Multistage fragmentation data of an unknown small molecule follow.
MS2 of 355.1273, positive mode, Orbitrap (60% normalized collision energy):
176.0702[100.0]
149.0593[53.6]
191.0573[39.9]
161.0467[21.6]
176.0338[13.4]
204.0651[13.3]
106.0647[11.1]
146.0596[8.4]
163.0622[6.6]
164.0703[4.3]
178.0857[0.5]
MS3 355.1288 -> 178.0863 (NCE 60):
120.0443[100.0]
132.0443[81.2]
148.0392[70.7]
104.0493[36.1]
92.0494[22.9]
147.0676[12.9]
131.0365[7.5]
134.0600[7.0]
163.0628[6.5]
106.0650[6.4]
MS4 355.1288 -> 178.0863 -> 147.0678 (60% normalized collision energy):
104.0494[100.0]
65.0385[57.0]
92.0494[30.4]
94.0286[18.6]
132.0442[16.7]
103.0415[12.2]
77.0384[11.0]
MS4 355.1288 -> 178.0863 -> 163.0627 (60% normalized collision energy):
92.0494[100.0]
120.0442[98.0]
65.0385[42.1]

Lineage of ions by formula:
C19H19N2O5+ -(C9H7NO3)-> C10H12NO2+ -(CH3O)-> C9H9NO+
C19H19N2O5+ -(C9H7NO3)-> C10H12NO2+ -(CH3)-> C9H9NO2+
1. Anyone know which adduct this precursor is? [M+H]+
2. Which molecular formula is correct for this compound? C19H18N2O5
3. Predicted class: Organic acids and derivatives > Carboxylic acids and derivatives > Amino acids, peptides, and analogues
4. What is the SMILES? COc1ccc(OC)c2[nH]c(C(=O)NC(C(=O)O)c3ccccc3)cc12
